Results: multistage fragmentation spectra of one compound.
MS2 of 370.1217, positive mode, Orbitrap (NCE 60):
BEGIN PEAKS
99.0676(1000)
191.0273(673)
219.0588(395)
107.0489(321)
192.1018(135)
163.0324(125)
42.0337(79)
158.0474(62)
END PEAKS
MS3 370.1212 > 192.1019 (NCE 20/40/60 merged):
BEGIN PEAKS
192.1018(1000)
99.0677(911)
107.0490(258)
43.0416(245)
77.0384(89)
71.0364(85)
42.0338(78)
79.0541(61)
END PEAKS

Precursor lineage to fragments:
C19H20N3O3S+ -(C8H6N2OS)-> C11H14NO2+
Which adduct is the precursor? [M+H]+
From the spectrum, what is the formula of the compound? C19H19N3O3S
Proposed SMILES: O=C(COc1ccccc1)NCCCn1nc(-c2cccs2)ccc1=O
